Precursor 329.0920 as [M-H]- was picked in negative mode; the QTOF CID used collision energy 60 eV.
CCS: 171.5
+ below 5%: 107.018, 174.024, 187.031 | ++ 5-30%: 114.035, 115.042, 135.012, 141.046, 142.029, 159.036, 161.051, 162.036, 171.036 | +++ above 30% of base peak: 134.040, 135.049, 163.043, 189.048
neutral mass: 330.0991
precursor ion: C15H13F4N2O2-
fragments: 162.036 C9H5FNO-; 159.036 C9H4FN2-; 142.029 C9H4NO-; 135.049 C8H6FN-; 135.012 C10HN-; 134.040 C8H5FN-; 115.042 C8H5N-; 114.035 C8H4N-
formula: C15H14F4N2O2
smiles: FC(F)(F)CN(CC=C)C(=O)c1cc2c(cc1F)NC(=O)CC2
